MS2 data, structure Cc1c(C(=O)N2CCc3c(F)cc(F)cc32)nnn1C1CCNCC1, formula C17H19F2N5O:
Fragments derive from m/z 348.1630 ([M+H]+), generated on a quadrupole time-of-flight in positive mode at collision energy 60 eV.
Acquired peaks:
+++ over 30%:
82.066 / 108.082 / 127.036 / 153.039 / 166.048 / 168.063 / 192.063
++ 5 to 30%:
80.051 / 84.082 / 94.065 / 136.076 / 164.031 / 172.057 / 179.055 / 180.064 / 219.072
Collision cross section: 191.9
